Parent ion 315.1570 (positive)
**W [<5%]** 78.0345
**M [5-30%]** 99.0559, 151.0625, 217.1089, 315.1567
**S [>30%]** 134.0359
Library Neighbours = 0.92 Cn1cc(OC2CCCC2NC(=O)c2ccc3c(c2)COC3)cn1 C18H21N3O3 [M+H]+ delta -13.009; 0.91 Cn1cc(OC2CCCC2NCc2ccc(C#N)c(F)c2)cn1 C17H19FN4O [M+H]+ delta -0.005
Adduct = [M+H]+
Neutral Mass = 314.1491
Formula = C15H18N6O2
Smiles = Cn1cc(OC2CCCC2NC(=O)c2cnn(C)c2C#N)cn1
Instrument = Bruker timsTOF Pro 2
Collision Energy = 20/40/60 eV combined
Ccs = 170.8
